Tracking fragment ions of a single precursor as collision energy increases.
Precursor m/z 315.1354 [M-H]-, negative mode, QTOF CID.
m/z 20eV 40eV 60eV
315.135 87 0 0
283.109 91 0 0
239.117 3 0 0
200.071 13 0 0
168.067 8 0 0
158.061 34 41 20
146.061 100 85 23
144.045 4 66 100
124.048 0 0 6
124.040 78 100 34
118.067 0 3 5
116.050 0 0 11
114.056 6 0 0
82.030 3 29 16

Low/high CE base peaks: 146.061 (C9H8NO-) / 144.045 (C9H6NO-).
Annotate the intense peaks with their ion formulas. 283.109 C16H15N2O3-; 200.071 C12H10NO2-; 146.061 C9H8NO-; 144.045 C9H6NO-; 124.040 C6H6NO2-; 116.050 C8H6N-; 82.030 C4H4NO-. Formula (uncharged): C17H20N2O4. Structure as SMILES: COC(=O)C1(NC(=O)CCC2Cc3ccccc3NC2=O)CC1.
